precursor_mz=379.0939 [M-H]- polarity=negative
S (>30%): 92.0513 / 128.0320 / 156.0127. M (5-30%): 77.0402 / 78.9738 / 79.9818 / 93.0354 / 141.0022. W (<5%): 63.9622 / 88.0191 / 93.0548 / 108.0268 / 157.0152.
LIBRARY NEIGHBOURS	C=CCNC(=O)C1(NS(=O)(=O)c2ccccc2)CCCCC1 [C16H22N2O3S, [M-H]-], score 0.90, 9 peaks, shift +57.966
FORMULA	C18H18F2N2O3S
FRAGMENTS	156.0127 C6H6NO2S-, 128.0320 C6H4F2N-, 79.9818 H2NO2S-, 78.9738 HNO2S-, 77.0402 C6H5-
SMILES	O=C(Nc1ccc(F)c(F)c1)C1CCN(S(=O)(=O)c2ccccc2)CC1
INSTRUMENT	Bruker timsTOF Pro 2
COLLISION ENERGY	60 eV
CCS	181.9
